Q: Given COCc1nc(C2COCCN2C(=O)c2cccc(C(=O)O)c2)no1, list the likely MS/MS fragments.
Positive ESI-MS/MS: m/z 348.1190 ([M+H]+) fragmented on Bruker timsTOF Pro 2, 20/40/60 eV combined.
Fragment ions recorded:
149.0238 ... 100 C8H5O3+
121.0289 ... 27 C7H5O2+
234.0766 ... 19 C12H12NO4+
65.0389 ... 5
93.0336 ... 3 C6H5O+
CCS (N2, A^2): 180.7
